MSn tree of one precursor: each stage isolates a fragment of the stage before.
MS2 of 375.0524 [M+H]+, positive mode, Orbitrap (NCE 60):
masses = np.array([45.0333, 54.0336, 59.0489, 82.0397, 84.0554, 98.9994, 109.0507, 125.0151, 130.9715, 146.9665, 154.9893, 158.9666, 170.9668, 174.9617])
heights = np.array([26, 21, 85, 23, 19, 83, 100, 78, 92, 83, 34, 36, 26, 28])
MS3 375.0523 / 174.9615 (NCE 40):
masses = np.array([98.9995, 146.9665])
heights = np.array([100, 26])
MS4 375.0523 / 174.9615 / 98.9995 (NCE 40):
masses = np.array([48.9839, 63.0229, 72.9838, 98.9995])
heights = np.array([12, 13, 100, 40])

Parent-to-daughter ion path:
C13H16ClN4O5S+, minus C7H12N4O3 gives C6H4ClO2S+, minus CO2S gives C5H4Cl+
- Empirical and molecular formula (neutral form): C13H15ClN4O5S
- Inferred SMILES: COCCOc1ccc(Cl)cc1S(=O)(=O)NC(=O)c1cnnn1C
